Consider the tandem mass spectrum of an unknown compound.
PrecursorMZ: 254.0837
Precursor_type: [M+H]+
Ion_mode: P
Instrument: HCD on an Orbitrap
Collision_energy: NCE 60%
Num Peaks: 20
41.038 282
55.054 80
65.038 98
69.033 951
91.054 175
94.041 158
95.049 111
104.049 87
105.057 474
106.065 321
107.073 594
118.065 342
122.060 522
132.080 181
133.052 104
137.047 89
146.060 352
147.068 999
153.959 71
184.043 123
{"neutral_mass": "253.0773", "formula": "C12H15NO3S", "groups": "amide; benzene ring", "smiles": "C(=O)(C1CC1)N(C)c1ccc(S(C)(=O)=O)cc1"}
